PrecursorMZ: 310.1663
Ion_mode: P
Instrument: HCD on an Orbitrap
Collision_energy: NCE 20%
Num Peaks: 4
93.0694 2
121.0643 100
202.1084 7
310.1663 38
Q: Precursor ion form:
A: [M+H]+
Q: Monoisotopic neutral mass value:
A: 309.1590
Q: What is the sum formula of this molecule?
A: C17H19N5O
Q: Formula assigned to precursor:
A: C17H20N5O+
Q: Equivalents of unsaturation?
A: 11
Q: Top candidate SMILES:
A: COc1ccccc1CNc1cc(-n2nc(C)cc2C)ncn1
